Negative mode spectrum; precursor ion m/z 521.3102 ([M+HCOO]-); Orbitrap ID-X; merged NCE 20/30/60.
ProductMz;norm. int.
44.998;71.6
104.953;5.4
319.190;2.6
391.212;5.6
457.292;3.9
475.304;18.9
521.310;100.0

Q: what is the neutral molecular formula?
C28H44O6
Best-matching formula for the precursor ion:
C29H45O8-
Which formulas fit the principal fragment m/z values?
475.304 C28H43O6-, 457.292 C28H41O5-, 391.212 C22H31O6-
Unsaturation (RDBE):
7
Into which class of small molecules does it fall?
Lipids and lipid-like molecules > Steroids and steroid derivatives > Bile acids, alcohols and derivatives
What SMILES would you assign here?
C=C(CC(O)C(C)(O)C1CCC2(O)C3=CC(=O)C4CC(O)C(O)CC4(C)C3CCC12C)C(C)C
Compound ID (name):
Ergosta-7,24(28)-dien-6-one, 2,3,14,20,22-pentahydroxy-, (2beta,3beta,5beta,22R)-
Family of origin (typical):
Polyporaceae
